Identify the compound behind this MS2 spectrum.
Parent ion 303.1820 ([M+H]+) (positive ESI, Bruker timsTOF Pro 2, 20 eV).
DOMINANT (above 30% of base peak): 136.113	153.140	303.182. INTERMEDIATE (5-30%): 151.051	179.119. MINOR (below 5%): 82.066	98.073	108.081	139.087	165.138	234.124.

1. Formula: C16H22N4O2
2. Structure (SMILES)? C#CCCN1CCC(NC(=O)Nc2ccc(OC)nc2)CC1
3. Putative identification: 1-[1-(but-3-yn-1-yl)piperidin-4-yl]-3-(6-methoxypyridin-3-yl)urea
